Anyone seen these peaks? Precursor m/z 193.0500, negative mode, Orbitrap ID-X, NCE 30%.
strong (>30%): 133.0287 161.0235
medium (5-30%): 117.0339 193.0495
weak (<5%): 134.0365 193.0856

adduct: [M-H]-
formula: C10H10O4
name: Methyl 2,5-dihydroxycinnamate
smiles: COC(=O)C=Cc1cc(O)ccc1O
reported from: Murraya paniculata, Azadirachta indica
